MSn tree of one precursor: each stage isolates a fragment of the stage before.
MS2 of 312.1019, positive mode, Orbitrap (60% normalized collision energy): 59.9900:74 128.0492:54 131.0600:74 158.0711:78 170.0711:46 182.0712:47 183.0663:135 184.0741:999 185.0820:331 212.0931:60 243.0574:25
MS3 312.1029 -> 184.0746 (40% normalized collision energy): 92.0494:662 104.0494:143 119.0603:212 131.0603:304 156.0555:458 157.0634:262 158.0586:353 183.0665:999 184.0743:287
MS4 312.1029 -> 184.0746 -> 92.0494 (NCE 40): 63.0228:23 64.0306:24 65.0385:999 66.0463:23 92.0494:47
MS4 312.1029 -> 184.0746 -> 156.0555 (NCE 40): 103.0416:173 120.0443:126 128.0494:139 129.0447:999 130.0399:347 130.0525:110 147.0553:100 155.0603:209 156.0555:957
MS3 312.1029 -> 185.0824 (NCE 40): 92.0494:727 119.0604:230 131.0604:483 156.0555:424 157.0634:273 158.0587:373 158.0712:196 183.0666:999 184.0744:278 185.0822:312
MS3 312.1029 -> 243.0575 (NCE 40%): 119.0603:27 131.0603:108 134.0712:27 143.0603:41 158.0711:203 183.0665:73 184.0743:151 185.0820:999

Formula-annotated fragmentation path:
C14H14N7S+ -(C3H5N2)-> C11H9N5S+
Which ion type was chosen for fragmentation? [M+H]+. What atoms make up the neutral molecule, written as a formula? C14H13N7S. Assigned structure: CC1=Nn2c(nnc2-c2cnn(-c3ccccc3)c2N)SC1. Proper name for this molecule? 4-(6-methyl-7H-[1,2,4]triazolo[3,4-b][1,3,4]thiadiazin-3-yl)-1-phenyl-1H-pyrazol-5-ylamine.
